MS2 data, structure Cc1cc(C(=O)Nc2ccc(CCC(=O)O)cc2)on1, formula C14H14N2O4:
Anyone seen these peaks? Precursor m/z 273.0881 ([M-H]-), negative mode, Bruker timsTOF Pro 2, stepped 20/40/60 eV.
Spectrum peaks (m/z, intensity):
# HIGH, over 30%
190.0512 [C10H8NO3-]
# MID, 5 to 30%
146.0625 [C9H8NO-]; 213.0662 [C12H9N2O2-]; 214.0729 [C12H10N2O2-]; 273.0880 [C14H13N2O4-]
# LOW, up to 5%
186.0407
